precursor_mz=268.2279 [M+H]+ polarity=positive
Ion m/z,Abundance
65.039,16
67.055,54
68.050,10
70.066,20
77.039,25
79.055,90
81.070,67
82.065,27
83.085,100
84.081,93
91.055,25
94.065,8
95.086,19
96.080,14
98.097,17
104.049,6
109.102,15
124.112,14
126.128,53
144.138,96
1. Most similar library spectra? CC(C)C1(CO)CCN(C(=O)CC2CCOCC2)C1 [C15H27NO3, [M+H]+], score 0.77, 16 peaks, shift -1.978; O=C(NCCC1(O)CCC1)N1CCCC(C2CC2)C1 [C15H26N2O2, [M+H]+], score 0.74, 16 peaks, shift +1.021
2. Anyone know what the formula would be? C16H29NO2
3. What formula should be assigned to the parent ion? C16H30NO2+
4. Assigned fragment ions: 144.138 C8H18NO+, 84.081 C5H10N+, 83.085 C6H11+, 81.070 C6H9+, 79.055 C6H7+
5. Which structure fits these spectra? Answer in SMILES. CC1(CC(=O)N2CCC(CCCO)CC2)CCCC1
6. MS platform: Bruker timsTOF Pro 2
7. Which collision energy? 60 eV
8. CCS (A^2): 169.7
